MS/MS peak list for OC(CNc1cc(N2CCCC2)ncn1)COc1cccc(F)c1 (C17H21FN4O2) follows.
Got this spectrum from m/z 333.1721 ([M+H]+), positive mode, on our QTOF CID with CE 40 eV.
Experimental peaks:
strong (>30%): 149.0867 150.0906 [C9H12NO+] 177.1141 178.1214 189.1139 [C10H13N4+] 203.1297 [C11H15N4+] 205.1453 [C11H17N4+] 221.1402 [C11H17N4O+] 333.1730 [C17H22FN4O2+]
medium (5-30%): 123.0799 [C8H11O+] 136.0878 161.0843 164.1082 165.1142 176.1061 176.1189
CCS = 184.6
